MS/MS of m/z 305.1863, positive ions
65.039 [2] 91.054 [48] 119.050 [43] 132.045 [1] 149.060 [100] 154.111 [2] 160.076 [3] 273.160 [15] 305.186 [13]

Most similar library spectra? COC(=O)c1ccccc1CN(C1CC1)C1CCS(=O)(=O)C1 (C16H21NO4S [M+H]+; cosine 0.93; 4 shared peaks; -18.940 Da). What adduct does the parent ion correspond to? [M+H]+. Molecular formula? C17H24N2O3. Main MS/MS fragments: 149.060 C9H9O2+; 119.050 C8H7O+; 91.054 C7H7+. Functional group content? amide; methoxy; tertiary amine; benzene ring; piperazine. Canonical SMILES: COCc1ccccc1C(=O)N1CCN(C2CCOC2)CC1. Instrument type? Bruker timsTOF Pro 2. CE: 20/40/60 eV combined. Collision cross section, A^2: 165.5.
